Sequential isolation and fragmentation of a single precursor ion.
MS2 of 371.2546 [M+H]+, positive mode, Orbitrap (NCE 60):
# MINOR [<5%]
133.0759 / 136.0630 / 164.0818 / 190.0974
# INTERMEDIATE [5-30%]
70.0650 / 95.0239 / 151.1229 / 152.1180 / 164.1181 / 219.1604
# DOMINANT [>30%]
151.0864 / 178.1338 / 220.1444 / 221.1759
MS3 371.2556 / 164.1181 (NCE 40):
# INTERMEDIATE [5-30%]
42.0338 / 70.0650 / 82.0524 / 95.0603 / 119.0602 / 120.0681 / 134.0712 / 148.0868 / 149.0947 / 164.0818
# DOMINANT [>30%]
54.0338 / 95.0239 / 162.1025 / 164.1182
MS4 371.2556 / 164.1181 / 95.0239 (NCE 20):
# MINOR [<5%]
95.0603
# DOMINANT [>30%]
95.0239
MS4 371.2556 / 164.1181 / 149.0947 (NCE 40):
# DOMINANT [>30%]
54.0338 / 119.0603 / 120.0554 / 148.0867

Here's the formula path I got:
C20H31N6O+, minus C11H17N3O gives C9H14N3+, minus CH3 gives C8H11N3+
Elemental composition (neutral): C20H30N6O. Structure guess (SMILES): Cc1cc(N2CCN(C(=O)c3cn[nH]c3C(C)(C)C)CC2)nc(C(C)C)n1.
